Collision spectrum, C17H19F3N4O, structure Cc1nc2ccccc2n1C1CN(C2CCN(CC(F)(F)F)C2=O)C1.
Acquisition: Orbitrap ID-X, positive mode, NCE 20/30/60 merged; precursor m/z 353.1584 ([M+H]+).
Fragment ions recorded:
HIGH, 30-100%:
221.0896 [C9H12F3N2O+],353.1581 [C17H20F3N4O+]
MID, 5-30%:
193.0946 [C8H12F3N2+],82.0649 [C5H8N+],84.0805 [C5H10N+],166.0473 [C6H7F3NO+],94.0649 [C6H8N+],152.0679 [C6H9F3N+]
